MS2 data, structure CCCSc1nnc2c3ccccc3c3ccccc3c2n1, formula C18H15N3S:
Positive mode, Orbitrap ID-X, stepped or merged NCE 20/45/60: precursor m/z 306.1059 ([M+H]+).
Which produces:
- > 30 %: 205.0760	264.0586 [C15H10N3S+]	306.1057 [C18H16N3S+]
- 5–30 %: 206.0838	232.0871 [C15H10N3+]
- ≤ 5 %: 180.0809	218.0840	237.0482
